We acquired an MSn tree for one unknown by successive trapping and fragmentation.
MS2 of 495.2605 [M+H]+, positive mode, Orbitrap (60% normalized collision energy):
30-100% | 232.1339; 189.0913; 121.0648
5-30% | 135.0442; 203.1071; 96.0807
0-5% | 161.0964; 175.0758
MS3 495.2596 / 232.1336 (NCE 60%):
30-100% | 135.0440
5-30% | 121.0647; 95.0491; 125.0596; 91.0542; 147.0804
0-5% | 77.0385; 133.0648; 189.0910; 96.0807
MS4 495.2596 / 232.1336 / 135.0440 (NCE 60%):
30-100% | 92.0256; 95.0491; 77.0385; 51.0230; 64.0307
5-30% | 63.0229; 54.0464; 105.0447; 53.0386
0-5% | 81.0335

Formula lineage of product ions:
C27H35N4O5+, minus C13H17N3O3 gives C14H18NO2+, minus C6H11N gives C8H7O2+
What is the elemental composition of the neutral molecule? C27H34N4O5. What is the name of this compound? NVP-TNKS656. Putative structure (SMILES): n1c(CN(CC2CC2)C(=O)CN2CCC(C(=O)c3ccc(OC)cc3)CC2)[nH]c(=O)c2c1CCOC2.
